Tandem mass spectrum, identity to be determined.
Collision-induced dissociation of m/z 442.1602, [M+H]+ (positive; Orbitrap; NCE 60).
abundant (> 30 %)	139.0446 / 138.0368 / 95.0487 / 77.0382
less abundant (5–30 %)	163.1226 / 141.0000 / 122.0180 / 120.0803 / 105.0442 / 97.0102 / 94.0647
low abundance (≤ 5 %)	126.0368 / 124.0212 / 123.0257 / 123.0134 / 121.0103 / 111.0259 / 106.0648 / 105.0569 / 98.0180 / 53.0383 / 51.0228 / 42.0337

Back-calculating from [M+H]+, 442.1602 - 1.0073 yields a neutral mass of 441.1529 Da.
Accurate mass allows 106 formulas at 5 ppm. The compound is C23H27N3O2S2 (-3.5 ppm, 12 rings plus double bonds).
Taking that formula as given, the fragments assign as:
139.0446 C7H9NS+, loss of C16H19N2O2S
138.0368 C7H8NS+, loss of C16H20N2O2S
97.0102 C5H5S+, loss of C18H23N3O2S
94.0647 C6H8N+, loss of C17H20N2O2S2
77.0382 C6H5+, loss of C17H23N3O2S2; phenyl
Fragment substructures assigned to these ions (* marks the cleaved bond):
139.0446 *NC(C)C(*)c1cccs1
138.0368 *NC(C)C(*)c1cccs1
97.0102 *C(*)c1cccs1
94.0647 *N(*)c1ccccc1
The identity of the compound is C1CN(c2ccccc2)CCN1C(c1cccs1)C(C)NS(=O)(=O)c1ccccc1, formula C23H27N3O2S2.
